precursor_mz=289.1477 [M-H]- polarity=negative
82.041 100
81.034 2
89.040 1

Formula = C15H19FN4O
Fragments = 82.041 C3H4N3-
Smiles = CCn1nccc1NC(=O)NC(C)c1ccc(C)c(F)c1
Instrument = Bruker timsTOF Pro 2
Collision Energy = 60 eV
Ccs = 175.0
